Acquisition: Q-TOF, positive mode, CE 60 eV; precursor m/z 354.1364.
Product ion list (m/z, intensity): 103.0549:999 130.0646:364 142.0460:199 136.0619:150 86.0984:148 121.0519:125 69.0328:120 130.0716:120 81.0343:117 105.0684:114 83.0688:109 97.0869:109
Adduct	[M+Na]+
Formula	C16H21N5OS
Smiles	Cc1cccc(C)c1-n1nnnc1CSC1CCCCNC1=O
Name	3-({[1-(2,6-dimethylphenyl)-1H-1,2,3,4-tetrazol-5-yl]methyl}sulfanyl)azepan-2-one
